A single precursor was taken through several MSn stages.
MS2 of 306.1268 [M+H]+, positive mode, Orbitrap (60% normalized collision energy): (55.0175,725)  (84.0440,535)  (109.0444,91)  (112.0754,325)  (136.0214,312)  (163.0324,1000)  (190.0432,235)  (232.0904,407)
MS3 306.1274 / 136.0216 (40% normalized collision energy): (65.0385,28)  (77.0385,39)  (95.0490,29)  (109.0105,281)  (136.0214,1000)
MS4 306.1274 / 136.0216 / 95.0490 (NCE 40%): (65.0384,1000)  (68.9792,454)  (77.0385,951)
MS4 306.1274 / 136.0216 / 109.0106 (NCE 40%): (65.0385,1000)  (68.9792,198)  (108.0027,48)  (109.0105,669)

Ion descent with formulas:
C15H20N3O2S+, minus C8H14N2O2 gives C7H6NS+, minus CHN gives C6H5S+
FORMULA	C15H19N3O2S
SMILES	COCCCNC(=O)C1CN(c2nc3ccccc3s2)C1
